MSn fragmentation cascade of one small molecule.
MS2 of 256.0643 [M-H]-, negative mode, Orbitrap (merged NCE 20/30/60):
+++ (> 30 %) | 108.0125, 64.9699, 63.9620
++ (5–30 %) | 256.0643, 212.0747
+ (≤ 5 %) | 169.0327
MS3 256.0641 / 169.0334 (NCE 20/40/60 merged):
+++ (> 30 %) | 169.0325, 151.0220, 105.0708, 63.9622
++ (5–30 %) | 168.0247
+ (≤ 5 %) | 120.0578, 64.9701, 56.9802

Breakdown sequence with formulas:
C11H14NO4S-, minus C3H5NO2 gives C8H9O2S-
Q: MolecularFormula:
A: C11H15NO4S
Q: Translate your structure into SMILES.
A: Cc1cc(C(=O)O)cc(S(=O)(=O)N(C)C)c1C
